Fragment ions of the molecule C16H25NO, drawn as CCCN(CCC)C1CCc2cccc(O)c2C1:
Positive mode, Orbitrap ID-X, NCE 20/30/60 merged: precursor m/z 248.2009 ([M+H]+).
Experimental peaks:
60.0806 26 C3H10N+
91.0540 245 C7H7+
102.1274 331 C6H16N+
107.0490 211 C7H7O+
117.0697 24 C9H9+
119.0854 184 C9H11+
129.0698 20 C10H9+
132.0568 104 C9H8O+
145.0648 21 C10H9O+
147.0802 999 C10H11O+
248.2010 608 C16H26NO+
